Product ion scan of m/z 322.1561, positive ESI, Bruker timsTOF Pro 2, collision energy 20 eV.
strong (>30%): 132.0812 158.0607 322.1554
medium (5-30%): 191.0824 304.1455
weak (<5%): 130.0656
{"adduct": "[M+H]+", "neutral_mass": "321.1477", "precursor_ion": "C19H20N3O2+", "fragments": "304.1455 C19H18N3O+; 158.0607 C10H8NO+; 132.0812 C9H10N+", "neutral_losses": "H2O (water) to 304.1455", "formula": "C19H19N3O2", "rdbe": "12", "groups": "amide; benzene ring; indole", "smiles": "c1ccc(C(=O)Nc2cccc(NC(=O)CC)c2)c2ccn(C)c12"}
